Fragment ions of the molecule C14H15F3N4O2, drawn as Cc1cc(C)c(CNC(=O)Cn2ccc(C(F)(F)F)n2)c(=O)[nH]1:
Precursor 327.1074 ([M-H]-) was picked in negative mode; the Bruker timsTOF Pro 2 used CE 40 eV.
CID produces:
89.014/24[C5HN2-] 122.061/999[C7H8NO-] 129.027/931[C5H3F2N2-] 134.061/80[C8H8NO-] 149.028/30
149.033/82[C5H4F3N2-] 151.087/48[C8H11N2O-] 192.039/621[C6H5F3N3O-]
